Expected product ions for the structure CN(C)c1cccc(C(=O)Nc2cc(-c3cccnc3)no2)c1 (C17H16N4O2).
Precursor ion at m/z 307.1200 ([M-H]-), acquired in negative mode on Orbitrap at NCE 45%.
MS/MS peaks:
moz <- c(41.9980, 102.0343, 131.0607, 145.0763, 146.0237, 147.0919, 159.0430, 159.0919, 203.0817, 247.0975, 307.1187)
ab <- c(7, 100, 3, 10, 4, 4, 9, 14, 80, 3, 14)
